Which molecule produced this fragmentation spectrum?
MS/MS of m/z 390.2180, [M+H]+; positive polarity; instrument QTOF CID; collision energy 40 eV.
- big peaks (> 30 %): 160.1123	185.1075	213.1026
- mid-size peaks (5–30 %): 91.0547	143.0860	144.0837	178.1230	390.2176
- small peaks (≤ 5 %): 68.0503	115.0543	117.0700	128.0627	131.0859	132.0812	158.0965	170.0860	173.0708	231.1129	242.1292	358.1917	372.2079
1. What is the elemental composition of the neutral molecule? C24H27N3O2
2. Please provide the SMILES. Cc1cc(C)n(-c2ccc(CC(=O)N3CCC(CO)(c4ccccc4)C3)cc2)n1
